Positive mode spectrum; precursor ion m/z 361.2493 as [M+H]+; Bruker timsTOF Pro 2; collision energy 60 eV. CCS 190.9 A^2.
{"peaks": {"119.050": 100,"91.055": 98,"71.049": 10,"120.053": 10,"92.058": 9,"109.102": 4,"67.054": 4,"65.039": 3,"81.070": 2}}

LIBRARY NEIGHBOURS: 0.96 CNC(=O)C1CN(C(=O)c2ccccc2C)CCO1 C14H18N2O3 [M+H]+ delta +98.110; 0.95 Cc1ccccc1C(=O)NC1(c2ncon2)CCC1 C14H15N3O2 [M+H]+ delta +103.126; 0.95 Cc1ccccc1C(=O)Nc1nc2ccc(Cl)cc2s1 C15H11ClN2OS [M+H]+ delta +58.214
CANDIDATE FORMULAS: C21H32N2O3 (+2.0 ppm), C19H37O4P (-2.6 ppm), C20H37ClO3 (-3.1 ppm), C18H34ClFN4 (-9.9 ppm); 21 CHNOPSFCl formulas within 10 ppm
FORMULA: C21H32N2O3
SMILES: Cc1ccccc1C(=O)NC(C(=O)NC(C)CCC1CCCO1)C(C)C
